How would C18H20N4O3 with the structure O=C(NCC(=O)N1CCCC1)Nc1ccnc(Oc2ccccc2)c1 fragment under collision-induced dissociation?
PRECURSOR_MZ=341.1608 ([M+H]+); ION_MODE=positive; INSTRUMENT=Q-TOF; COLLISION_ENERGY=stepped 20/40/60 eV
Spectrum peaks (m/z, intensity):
#            Peak m/z     I [%]        label
1            77.0400      3            C6H5+
2            119.0247     6            C6H3N2O+
3            129.1029     23           C6H13N2O+
4            137.0355     7            C6H5N2O2+
5            185.0717     2            C11H9N2O+
6            213.0669     100          C12H9N2O2+
CCS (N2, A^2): 187.1
